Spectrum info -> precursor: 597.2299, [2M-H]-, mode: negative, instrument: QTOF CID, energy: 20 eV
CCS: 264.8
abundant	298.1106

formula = C15H14FN5O
fragments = 298.1106 C15H13FN5O-
